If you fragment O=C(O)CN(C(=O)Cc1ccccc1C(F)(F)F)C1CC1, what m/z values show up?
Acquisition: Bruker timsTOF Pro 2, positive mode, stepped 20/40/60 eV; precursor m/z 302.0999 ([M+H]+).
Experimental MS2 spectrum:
70.066 <94>
109.045 <284>
116.071 <383>
119.030 <26>
139.036 <22>
159.042 <1000>
282.095 <108>
Collision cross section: 158.5
